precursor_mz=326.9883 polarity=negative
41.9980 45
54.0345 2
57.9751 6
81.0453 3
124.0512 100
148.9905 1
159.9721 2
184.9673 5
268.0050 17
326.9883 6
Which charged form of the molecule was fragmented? [M-H]-. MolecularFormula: C12H10Cl2N4OS. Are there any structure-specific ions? 41.9980 = cyanate. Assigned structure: Cn1nccc1C(=O)NC(=S)Nc1cc(Cl)cc(Cl)c1. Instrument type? Orbitrap ID-X. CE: NCE 15/20/60 merged.
